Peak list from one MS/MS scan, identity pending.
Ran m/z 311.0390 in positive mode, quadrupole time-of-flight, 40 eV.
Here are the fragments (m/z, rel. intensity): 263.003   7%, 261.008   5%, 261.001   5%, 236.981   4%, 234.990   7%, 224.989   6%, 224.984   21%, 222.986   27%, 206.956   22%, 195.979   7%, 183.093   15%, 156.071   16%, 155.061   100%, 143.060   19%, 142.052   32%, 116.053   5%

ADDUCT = [M+H]+
FORMULA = C13H15BrN2O2
SMILES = COC1CC(CO)N(c2ccc(C#N)cc2Br)C1
